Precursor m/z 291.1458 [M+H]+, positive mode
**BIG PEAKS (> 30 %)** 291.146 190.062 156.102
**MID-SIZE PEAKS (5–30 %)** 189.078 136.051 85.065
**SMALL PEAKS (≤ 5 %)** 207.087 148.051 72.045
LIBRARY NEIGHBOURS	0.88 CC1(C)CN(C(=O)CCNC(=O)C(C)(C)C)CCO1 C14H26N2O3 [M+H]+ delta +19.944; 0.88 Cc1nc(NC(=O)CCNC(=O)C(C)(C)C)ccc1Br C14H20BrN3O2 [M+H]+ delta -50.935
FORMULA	C14H18N4O3
RDBE	8
GROUPS	amide, pyridine
SMILES	CC1(NC(=O)CCn2nc3ccccn3c2=O)CCOC1
NAME	N-(3-methyloxolan-3-yl)-3-{3-oxo-2H,3H-[1,2,4]triazolo[4,3-a]pyridin-2-yl}propanamide
INSTRUMENT	Bruker timsTOF Pro 2
COLLISION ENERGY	20 eV
CCS	166.7
